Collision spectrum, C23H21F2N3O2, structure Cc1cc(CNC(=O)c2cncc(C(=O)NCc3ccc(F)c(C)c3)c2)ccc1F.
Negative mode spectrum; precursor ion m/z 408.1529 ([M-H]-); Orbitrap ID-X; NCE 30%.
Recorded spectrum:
{{121.041, 0.06} {134.041, 0.07} {136.057, 0.13} {164.052, 0.05} {243.093, 1.00} {275.083, 0.05} {408.151, 0.38}}
